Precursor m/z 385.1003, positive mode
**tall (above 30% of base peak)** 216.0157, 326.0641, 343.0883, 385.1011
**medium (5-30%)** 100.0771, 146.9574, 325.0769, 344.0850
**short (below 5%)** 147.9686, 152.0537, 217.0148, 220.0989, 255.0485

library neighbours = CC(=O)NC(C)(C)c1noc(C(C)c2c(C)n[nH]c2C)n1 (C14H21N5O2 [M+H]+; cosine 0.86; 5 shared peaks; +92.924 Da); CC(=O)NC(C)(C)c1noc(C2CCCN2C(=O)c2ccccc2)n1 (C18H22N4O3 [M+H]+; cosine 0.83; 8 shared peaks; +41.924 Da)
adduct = [M+H]+
neutral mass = 384.0926
candidate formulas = C15H20N4O4S2 (+1.1 ppm), C14H23F2N2O2PS2 (+6.1 ppm), C11H17F5N2O7 (-6.7 ppm), C17H24ClF3S2 (-7.8 ppm), C9H18Cl2F4N8 (-9.7 ppm); 178 CHNOPSFCl formulas within 10 ppm
formula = C15H20N4O4S2
smiles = CC(=O)NC(C)(C)c1noc(C2CCCN2S(=O)(=O)c2cccs2)n1
instrument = Bruker timsTOF Pro 2
collision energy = 20 eV
ccs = 182.5
